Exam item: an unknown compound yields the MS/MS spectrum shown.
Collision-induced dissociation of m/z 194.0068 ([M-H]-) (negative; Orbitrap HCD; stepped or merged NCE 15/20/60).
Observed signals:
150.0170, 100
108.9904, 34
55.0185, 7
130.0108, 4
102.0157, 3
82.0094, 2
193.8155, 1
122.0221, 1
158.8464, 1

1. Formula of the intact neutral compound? C6H4F3NO3
2. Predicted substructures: carboxylic acid, trifluoromethyl
3. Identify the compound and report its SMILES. FC(F)(F)c1nc(C)oc1C(=O)O
